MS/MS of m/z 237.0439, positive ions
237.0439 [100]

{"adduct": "[M+H]+", "candidate_formulas": "C9H8N4O2S (-0.7 ppm), C6H12ClF3N2S (+1.9 ppm), C5H11ClF2N2O4 (-3.9 ppm); 12 CHNOPSFCl formulas within 5 ppm", "formula": "C9H8N4O2S", "precursor_ion": "C9H9N4O2S+", "instrument": "Orbitrap ID-X", "collision_energy": "15% (normalized)"}
